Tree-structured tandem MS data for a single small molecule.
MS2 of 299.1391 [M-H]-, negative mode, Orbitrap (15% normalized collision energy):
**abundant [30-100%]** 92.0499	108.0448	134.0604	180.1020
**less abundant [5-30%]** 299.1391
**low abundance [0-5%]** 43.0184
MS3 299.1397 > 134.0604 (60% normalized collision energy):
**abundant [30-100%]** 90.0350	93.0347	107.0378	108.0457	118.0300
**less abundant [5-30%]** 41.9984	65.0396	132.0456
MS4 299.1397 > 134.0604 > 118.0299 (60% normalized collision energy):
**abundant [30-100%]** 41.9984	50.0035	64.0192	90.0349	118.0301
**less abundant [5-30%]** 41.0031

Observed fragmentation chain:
C17H19N2O3- -(C9H11NO2)-> C8H8NO- -(CH4)-> C7H4NO-
1. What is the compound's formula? C17H20N2O3
2. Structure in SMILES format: c1ccccc1NC(=O)Nc1ccccc1OCCOCC
